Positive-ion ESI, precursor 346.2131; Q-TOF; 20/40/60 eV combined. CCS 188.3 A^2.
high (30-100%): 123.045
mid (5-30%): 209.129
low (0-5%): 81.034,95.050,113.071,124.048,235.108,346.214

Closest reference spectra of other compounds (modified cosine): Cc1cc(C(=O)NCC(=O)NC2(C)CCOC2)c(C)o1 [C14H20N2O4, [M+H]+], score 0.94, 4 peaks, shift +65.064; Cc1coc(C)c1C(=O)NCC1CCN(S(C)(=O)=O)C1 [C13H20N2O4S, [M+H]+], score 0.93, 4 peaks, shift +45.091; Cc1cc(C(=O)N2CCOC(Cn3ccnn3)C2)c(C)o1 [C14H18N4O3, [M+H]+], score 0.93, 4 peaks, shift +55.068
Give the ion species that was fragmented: [M+H]+
Monoisotopic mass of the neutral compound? 345.2052
Candidate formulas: C12H27N9OS (-0.3 ppm), C19H27N3O3 (+1.7 ppm), C24H27NO (-10.0 ppm); 27 CHNOPSFCl formulas within 10 ppm
Identify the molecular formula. C19H27N3O3
Assign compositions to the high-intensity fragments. 235.108 C12H15N2O3+, 209.129 C11H17N2O2+, 123.045 C7H7O2+, 81.034 C5H5O+
Double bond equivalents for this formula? 8
Structure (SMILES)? Cc1cc(C(=O)N2CCN(C(=O)NC3CC3C3CCC3)CC2)c(C)o1
